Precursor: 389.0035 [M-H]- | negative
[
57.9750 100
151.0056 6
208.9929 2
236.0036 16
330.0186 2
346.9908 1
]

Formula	C17H12Cl2N4OS
Groups	lactam, aniline nitrogen, benzene ring, aryl chloride
Smiles	N12CC(=O)N(c3ccc(Cl)cc3)C=C1N(c1ccc(Cl)cc1)C(=S)N2
Instrument	Orbitrap ID-X
Collision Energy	30% (normalized)
